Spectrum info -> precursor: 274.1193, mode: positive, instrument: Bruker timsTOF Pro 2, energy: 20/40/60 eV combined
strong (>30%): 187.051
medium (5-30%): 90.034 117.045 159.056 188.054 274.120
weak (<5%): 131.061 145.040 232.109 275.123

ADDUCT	[M+H]+
NEUTRAL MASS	273.1113
FORMULA	C14H15N3O3
FRAGMENTS	187.051 C10H7N2O2+, 117.045 C7H5N2+, 90.034 C6H4N+
NEUTRAL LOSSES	C4H9NO (morpholine) to 187.051
NAME	4-[3-(5-methyl-1,2,4-oxadiazol-3-yl)benzoyl]morpholine
SMILES	Cc1nc(-c2cccc(C(=O)N3CCOCC3)c2)no1
